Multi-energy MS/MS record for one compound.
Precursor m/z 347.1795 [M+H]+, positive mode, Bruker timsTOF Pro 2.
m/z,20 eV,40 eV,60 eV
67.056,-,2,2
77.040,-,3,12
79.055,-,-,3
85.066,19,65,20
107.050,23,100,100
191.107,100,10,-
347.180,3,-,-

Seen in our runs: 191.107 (C12H15O2+) tops the low-energy scan, 107.050 (C7H7O+) tops the high-energy scan.
formula	C19H26N2O2S
smiles	CCc1cnc(CN(C)Cc2ccc(OCC3CCCO3)cc2)s1
name	[(5-ethyl-1,3-thiazol-2-yl)methyl](methyl)({4-[(oxolan-2-yl)methoxy]phenyl}methyl)amine
